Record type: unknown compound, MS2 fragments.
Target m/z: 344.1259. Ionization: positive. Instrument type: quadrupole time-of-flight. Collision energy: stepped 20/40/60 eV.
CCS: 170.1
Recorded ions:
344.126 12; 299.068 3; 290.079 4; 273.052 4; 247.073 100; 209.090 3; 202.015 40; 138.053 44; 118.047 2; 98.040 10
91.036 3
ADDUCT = [M+H]+
NEUTRAL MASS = 343.1177
FORMULA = C12H20F3N3O3S
RDBE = 3
GROUPS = sulfonamide; urea; pyrrolidine; trifluoromethyl
SMILES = CN(C)S(=O)(=O)C1CN(C(=O)NC2CCC2)CC1C(F)(F)F
